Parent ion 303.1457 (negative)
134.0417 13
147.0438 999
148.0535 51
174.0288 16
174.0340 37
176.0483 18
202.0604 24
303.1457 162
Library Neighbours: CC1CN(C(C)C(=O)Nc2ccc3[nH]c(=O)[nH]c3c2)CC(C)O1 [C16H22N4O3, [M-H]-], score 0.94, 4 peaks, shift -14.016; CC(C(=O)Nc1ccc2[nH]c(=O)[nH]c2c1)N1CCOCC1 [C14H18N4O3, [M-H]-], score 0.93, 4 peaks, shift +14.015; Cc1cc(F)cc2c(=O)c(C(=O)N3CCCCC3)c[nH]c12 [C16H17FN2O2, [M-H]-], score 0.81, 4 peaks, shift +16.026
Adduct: [M-H]-
Formula: C15H20N4O3
Groups: amide, tertiary amine, benzene ring, morpholine, imidazole
Smiles: CC1CN(C(C)C(=O)Nc2ccc3[nH]c(=O)[nH]c3c2)CCO1
Name: 2-(2-methylmorpholin-4-yl)-N-(2-oxo-2,3-dihydro-1H-1,3-benzodiazol-5-yl)propanamide
Instrument: Bruker timsTOF Pro 2
Collision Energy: 40 eV
Ccs: 177.2
